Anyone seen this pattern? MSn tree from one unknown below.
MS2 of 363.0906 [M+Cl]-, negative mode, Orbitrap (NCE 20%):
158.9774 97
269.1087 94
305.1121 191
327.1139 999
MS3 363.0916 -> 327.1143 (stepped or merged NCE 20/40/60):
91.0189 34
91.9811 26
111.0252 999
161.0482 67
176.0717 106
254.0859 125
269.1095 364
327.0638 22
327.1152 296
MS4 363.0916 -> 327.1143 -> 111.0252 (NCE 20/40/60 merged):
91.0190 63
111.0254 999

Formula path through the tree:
C18H17ClFN2O3- -(ClH)-> C18H16FN2O3- -(C12H12N2O2)-> C6H4FO-
Assigned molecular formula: C18H17FN2O3. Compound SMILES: CN1C(=O)CCc2cc(NC(=O)COc3ccc(F)cc3)ccc21.
